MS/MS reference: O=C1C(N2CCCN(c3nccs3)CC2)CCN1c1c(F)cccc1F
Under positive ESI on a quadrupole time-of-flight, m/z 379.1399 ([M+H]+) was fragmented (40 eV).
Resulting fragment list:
m/z | rel_int | ion
:-: | :-: | :-:
82.065 | 10 | C5H8N+
84.081 | 10 | C5H10N+
86.097 | 6 | C5H12N+
113.017 | 36 | C4H5N2S+
127.033 | 26 | C5H7N2S+
129.048 | 11 | C5H9N2S+
139.033 | 8 | C6H7N2S+
141.049 | 100 | C6H9N2S+
142.048 | 32 | C7H6F2N+
143.046 | 8 | 
156.062 | 8 | C8H8F2N+
167.064 | 17 | C8H11N2S+
169.079 | 6 | C8H13N2S+
210.106 | 21 | C10H16N3S+
222.106 | 16 | C11H16N3S+
225.084 | 10 | C11H11F2N2O+
225.121 | 19 | C12H15F2N2+
251.100 | 32 | C13H13F2N2O+
253.115 | 31 | C13H15F2N2O+
379.139 | 24 | C18H21F2N4OS+
